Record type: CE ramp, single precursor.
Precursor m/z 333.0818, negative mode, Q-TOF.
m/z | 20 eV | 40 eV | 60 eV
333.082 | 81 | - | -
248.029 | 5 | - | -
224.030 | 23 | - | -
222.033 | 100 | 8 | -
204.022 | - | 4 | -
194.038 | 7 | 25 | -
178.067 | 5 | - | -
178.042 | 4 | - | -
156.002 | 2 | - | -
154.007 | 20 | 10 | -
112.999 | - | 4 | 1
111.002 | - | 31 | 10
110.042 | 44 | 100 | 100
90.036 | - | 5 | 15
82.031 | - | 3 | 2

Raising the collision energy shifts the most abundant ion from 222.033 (C11H9ClNO2-) to 110.042 (C6H5FN-).
{"adduct": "[M-H]-", "fragments": "222.033 C11H9ClNO2-; 154.007 C7H5ClNO-; 110.042 C6H5FN-", "formula": "C17H16ClFN2O2", "smiles": "O=C(CCCNC(=O)c1ccc(Cl)cc1)Nc1ccc(F)cc1"}
